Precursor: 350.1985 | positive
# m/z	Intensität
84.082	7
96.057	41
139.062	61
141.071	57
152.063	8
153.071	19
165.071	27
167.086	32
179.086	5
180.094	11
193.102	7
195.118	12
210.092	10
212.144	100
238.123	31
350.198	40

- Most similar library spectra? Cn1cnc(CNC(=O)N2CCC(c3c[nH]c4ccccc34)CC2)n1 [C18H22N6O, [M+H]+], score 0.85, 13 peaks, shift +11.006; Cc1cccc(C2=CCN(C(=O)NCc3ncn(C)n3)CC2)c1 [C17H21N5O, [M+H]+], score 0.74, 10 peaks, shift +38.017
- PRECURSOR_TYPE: [M+H]+
- Molecular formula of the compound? C20H23N5O
- Key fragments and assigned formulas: 212.144 C15H18N+, 167.086 C13H11+, 141.071 C11H9+, 139.062 C5H7N4O+, 96.057 C4H6N3+
- What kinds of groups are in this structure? urea, benzene ring, piperidine
- In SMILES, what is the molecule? Cn1cnc(CNC(=O)N2CCC(c3cccc4ccccc34)CC2)n1
- Instrument: Bruker timsTOF Pro 2
- Collision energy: stepped 20/40/60 eV
- Collision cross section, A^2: 193.4
